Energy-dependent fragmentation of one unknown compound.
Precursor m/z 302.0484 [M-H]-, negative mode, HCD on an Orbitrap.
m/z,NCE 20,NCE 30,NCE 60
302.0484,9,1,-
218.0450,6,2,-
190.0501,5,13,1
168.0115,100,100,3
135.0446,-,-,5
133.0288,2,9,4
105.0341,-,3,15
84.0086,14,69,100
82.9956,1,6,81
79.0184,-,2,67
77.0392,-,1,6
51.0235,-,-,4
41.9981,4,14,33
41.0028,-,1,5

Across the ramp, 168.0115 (C7H6NO2S-) is the base peak at the low end and 84.0086 (C3H2NO2-) at the high end.
FRAGMENTS	190.0501 C10H8NO3-; 168.0115 C7H6NO2S-; 105.0341 C7H5O-; 84.0086 C3H2NO2-; 82.9956 C4H3S-; 79.0184 C5H3O-; 41.9981 CNO-
FORMULA	C15H13NO4S
SMILES	O=C(NCC(O)c1ccc(-c2ccco2)o1)c1cccs1
